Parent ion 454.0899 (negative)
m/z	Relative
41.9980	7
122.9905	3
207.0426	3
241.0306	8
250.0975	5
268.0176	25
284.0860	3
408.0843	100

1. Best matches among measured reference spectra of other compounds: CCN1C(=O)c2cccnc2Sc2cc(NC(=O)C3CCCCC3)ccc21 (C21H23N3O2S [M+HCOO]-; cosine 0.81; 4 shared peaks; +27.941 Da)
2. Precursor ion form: [M+HCOO]-
3. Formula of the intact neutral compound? C21H19N3O2S2
4. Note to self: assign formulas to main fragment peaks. 408.0843 C21H18N3O2S2-, 268.0176 C13H6N3O2S-, 250.0975 C15H12N3O-, 122.9905 C6H3OS-, 41.9980 CNO-
5. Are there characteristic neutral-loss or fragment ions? 41.9980 = cyanate
6. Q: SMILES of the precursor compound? CC(C)N1C(=O)c2cccnc2Sc2cc(NC(=O)Cc3ccsc3)ccc21
7. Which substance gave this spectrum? N-(6-isopropyl-5-oxo-5,6-dihydropyrido[2,3-b][1,5]benzothiazepin-9-yl)-2-(3-thienyl)acetamide
8. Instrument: Orbitrap ID-X, MSn scans merged into one pseudo-MS2
9. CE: NCE 15/20/40/60 merged
